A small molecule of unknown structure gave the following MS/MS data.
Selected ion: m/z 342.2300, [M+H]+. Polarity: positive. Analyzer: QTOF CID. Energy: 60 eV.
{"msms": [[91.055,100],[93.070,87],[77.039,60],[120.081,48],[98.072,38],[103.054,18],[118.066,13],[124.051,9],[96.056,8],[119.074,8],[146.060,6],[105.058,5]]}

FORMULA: C19H27N5O
GROUPS: tertiary amine; urea; benzene ring; piperidine; pyrazole
SMILES: n1cc(NC(=O)NCc2ccc(CN3CCCC(C)C3)cc2)cn1C
